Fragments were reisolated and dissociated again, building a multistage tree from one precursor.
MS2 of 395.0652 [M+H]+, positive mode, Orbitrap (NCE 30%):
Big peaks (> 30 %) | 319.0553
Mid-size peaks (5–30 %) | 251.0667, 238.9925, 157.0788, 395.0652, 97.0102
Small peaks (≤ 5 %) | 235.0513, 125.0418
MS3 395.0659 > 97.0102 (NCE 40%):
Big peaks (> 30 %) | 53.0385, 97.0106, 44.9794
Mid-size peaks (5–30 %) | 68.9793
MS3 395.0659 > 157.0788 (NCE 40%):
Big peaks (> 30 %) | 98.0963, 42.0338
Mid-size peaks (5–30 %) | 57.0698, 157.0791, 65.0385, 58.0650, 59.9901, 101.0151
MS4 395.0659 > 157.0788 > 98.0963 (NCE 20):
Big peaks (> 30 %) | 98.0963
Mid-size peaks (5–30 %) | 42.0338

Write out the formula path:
C18H20ClN2O2S2+ -(C13H15ClN2O2S)-> C5H5S+
C18H20ClN2O2S2+ -(C11H7ClO2S)-> C7H13N2S+ -(CHNS)-> C6H12N+
1. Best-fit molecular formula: C18H19ClN2O2S2
2. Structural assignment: C1C(c2cccs2)c2cc(Cl)c(O)cc2OC12CC(C)(C)NC(=S)N2
